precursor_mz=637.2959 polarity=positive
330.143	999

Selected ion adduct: [2M+Na]+. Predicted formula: C15H21N3O4. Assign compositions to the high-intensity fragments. 330.143 C15H21N3NaO4+. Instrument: Bruker timsTOF Pro 2. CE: 40 eV. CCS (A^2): 263.7.
